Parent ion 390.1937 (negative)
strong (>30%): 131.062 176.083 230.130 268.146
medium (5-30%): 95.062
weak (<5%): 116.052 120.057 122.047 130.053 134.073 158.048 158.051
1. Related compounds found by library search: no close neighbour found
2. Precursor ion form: [M-H]-
3. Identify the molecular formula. C22H25N5O2
4. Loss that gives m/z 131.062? C14H17N3O2
5. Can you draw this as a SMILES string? CCc1nc(C(=O)N2CC3CCCC3(c3nc(Cc4ccccc4)no3)C2)c[nH]1
6. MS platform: Bruker timsTOF Pro 2
7. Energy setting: 40 eV
8. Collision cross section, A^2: 206.6
